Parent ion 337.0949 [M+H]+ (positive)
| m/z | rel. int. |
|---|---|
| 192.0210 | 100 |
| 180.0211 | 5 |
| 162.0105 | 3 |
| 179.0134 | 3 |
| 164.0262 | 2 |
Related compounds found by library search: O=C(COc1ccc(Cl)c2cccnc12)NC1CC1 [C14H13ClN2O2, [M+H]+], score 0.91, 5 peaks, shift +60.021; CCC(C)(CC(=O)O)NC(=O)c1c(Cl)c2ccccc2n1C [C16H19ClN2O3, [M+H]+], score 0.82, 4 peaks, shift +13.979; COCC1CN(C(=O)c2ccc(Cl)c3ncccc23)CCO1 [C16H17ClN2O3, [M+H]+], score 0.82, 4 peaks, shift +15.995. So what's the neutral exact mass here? 336.0877. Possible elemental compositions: C16H17ClN2O4 (-0.2 ppm), C11H18Cl2N6O2 (+2.4 ppm), C12H15F3N4O2S (+2.5 ppm); 45 CHNOPSFCl formulas within 5 ppm. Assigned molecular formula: C16H17ClN2O4. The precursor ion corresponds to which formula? C16H18ClN2O4+. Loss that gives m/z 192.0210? C6H11NO3. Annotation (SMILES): O=C(O)CCCCNC(=O)COc1ccc(Cl)c2cccnc12. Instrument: Orbitrap ID-X. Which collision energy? NCE 60%.
